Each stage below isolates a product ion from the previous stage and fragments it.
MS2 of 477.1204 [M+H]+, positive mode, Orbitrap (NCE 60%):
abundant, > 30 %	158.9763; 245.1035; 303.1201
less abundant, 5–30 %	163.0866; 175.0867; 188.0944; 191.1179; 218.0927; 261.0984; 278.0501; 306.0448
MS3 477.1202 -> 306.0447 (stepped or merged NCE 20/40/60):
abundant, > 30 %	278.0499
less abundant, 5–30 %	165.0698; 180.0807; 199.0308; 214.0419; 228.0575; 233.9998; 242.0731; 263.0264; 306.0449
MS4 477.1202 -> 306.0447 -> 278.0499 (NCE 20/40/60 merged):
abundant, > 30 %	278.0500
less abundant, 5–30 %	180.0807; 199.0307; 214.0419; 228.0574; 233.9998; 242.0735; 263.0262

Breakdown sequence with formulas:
C21H23Cl2N6O3+ -(C5H9N5O2)-> C16H14Cl2NO+ -(CO)-> C15H14Cl2N+
Question: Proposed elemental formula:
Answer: C21H22Cl2N6O3
Question: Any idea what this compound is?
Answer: 4-amino-N'-[2-[(2,4-dichlorobenzyl)oxy]-4-(diethylamino)benzylidene]-1,2,5-oxadiazole-3-carbohydrazide
Question: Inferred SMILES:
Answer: CCN(CC)c1ccc(C=NNC(=O)c2nonc2N)c(OCc2ccc(Cl)cc2Cl)c1
